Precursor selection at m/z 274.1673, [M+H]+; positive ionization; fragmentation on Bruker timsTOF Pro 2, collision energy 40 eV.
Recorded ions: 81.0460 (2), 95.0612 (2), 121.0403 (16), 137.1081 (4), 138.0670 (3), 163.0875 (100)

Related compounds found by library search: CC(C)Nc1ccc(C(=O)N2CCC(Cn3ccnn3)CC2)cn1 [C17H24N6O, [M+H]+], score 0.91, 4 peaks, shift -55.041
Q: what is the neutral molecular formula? C14H19N5O
Structure, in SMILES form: Cc1n[nH]c(C)c1NC(=O)c1cnn2c1CC(C)CC2
